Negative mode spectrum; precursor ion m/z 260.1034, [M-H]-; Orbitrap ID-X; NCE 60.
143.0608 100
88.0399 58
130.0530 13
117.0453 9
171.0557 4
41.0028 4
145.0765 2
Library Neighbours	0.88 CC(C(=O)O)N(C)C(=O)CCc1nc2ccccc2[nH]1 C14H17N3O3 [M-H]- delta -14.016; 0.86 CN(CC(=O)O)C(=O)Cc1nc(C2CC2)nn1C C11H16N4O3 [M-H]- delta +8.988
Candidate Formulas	C10H19ClF3NO (-0.2 ppm), C7H16N7O2P (+1.4 ppm), C13H15N3O3 (-2.5 ppm); 8 CHNOPSFCl formulas within 5 ppm
Formula	C13H15N3O3
Fragments	171.0557 C10H7N2O-, 143.0608 C9H7N2-, 130.0530 C8H6N2-, 117.0453 C7H5N2-, 88.0399 C3H6NO2-
Smiles	n1c(CCC(=O)NC(C)C(=O)O)[nH]c2ccccc12
